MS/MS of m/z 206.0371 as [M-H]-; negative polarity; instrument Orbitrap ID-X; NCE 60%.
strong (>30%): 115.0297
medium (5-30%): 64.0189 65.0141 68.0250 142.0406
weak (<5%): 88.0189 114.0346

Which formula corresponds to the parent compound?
C9H6FN3O2
Which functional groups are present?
carboxylic acid; benzene ring; aryl fluoride
Top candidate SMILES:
O=C(O)c1ccc(-n2cncn2)c(F)c1
